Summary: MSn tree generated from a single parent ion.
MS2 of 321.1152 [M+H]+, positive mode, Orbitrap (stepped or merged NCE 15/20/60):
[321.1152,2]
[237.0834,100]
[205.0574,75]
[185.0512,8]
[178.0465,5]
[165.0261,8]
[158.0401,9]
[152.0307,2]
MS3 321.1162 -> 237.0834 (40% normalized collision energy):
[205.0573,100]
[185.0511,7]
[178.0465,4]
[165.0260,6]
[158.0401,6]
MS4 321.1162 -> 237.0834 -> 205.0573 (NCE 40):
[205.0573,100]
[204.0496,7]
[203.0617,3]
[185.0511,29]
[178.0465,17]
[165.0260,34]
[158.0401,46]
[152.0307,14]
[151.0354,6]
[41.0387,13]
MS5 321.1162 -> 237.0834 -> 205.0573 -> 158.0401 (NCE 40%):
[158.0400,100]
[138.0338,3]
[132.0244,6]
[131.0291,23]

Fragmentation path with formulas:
C15H15F2N4O2+ -(C3H4N2O)-> C12H11F2N2O+ -(CH4O)-> C11H7F2N2+ -(CH2FN)-> C10H5FN+
Q: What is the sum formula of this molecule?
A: C15H14F2N4O2
Q: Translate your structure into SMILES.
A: COC1CC(c2nnc(C)o2)N(c2c(F)cc(C#N)cc2F)C1
